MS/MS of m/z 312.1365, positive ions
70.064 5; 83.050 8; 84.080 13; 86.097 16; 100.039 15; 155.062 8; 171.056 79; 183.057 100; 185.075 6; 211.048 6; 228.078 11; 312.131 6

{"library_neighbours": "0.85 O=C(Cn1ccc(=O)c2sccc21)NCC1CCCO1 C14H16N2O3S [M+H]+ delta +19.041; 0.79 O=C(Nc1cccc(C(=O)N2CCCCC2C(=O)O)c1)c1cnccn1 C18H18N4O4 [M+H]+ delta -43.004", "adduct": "[M+H]+", "neutral_mass": "311.1270", "formula": "C17H17N3O3", "fragments": "228.078 C12H10N3O2+, 183.057 C11H7N2O+, 171.056 C10H7N2O+, 155.062 C10H7N2+, 100.039 C4H6NO2+, 86.097 C5H12N+, 84.080 C5H10N+, 83.050 C5H7O+", "smiles": "N#Cc1cn(CC(=O)NCC2CCCO2)c2ccccc2c1=O", "instrument": "Bruker timsTOF Pro 2", "collision_energy": "40 eV", "ccs": "175.5"}
